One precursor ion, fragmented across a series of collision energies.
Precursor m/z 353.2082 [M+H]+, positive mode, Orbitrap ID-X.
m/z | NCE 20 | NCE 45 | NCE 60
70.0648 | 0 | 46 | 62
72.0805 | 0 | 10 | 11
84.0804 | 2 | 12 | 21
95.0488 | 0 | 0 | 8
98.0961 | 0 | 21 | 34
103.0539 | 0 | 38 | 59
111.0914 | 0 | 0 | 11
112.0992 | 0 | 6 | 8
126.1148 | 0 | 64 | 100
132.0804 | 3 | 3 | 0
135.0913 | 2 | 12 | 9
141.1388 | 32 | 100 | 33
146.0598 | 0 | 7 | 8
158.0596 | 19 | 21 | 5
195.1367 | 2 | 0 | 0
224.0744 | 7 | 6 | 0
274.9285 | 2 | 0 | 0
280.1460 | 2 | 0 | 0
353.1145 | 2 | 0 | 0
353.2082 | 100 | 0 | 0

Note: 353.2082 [C19H25N6O+] is the top peak at low CE, replaced by 126.1148 [C7H14N2+] once the energy is high.
1. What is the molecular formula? C19H24N6O
2. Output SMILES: C1CN(Cc2nc3c(cnn3-c3ccccc3)c(=O)[nH]2)CC(C)N1CC
